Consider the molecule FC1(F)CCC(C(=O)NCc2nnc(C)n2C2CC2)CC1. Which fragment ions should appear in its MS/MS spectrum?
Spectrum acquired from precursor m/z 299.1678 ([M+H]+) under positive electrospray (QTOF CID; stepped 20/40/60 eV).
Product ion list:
77.039	5
79.055	11
84.056	8
96.056	9
99.061	26
111.067	6
119.067	3
124.088	19
136.088	47
153.114	89
279.162	13
299.168	100
CCS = 172.3
